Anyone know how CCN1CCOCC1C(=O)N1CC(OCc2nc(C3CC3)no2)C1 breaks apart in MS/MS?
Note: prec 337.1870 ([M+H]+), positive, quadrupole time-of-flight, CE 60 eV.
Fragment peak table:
m/z (Th) | 84.0810 | 85.0521 | 86.0601 | 86.0964 | 114.0919
RelativeIntensity | 0.53 | 0.02 | 0.03 | 0.14 | 1.00
annotation | C5H10N+ | - | C4H8NO+ | C5H12N+ | C6H12NO+
CCS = 185.6
